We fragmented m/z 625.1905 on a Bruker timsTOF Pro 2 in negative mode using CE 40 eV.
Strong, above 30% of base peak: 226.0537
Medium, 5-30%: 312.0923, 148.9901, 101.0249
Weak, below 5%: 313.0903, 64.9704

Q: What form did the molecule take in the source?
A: [2M-H]-
Q: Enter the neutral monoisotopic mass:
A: 313.0984
Q: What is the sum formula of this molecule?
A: C14H19NO5S
Q: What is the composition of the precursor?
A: C28H37N2O10S2-
Q: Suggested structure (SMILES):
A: COc1ccc2c(c1)CN(S(=O)(=O)CCCC(=O)O)CC2
